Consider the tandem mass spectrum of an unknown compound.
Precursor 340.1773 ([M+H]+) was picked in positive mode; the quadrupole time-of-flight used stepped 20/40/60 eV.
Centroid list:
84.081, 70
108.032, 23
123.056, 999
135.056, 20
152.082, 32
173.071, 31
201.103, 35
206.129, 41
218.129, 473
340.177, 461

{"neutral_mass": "339.1695", "precursor_ion": "C18H22N5O2+", "fragments": "218.129 C12H16N3O+; 123.056 C6H7N2O+; 84.081 C5H10N+", "diagnostic_ions": "84.081 = tetrahydropyridinium (piperidine type)", "formula": "C18H21N5O2", "smiles": "CCc1cc(C(=O)N2CCC(n3c(=O)[nH]c4ccccc43)CC2)[nH]n1"}
